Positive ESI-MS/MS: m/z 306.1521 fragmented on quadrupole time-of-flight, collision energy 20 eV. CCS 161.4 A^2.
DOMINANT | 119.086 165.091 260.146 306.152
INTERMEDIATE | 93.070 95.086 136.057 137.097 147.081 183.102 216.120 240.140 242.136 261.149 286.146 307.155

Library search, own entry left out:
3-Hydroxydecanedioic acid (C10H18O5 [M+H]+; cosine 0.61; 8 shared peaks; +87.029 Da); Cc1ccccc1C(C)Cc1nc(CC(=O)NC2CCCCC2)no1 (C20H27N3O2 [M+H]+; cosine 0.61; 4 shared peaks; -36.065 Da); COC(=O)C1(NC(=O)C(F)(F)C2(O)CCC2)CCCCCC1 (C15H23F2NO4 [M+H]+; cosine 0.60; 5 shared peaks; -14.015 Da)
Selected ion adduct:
[M+H]+
Candidate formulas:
C11H22F3NO5 (-0.6 ppm), C12H24ClN5S (+2.4 ppm), C14H21F2NO4 (+3.1 ppm), C9H22ClF2N5O2 (+5.9 ppm); 23 CHNOPSFCl formulas within 10 ppm
Candidate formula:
C14H21F2NO4
Deduce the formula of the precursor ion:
C14H22F2NO4+
What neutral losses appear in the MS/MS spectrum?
CH2O2 (formic acid (or H2O + CO)) to 260.146
Which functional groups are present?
carboxylic acid; amide; piperidine
Canonical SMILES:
CCC(F)(F)C(=O)N1CCC(C2CCC(C(=O)O)O2)CC1
